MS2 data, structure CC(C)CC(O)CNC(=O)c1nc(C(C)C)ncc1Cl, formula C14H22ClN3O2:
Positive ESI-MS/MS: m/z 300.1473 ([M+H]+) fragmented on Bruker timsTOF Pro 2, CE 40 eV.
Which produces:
83.0855 (8, C6H11+), 85.9795 (12), 108.0808 (3, C7H10N+), 112.9906 (94, C4H2ClN2+), 155.0378 (100, C7H8ClN2+), 182.0490 (6, C8H9ClN3+), 183.0328 (5, C8H8ClN2O+), 200.0583 (6, C8H11ClN3O+), 212.0585 (3, C9H11ClN3O+)
CCS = 174.3
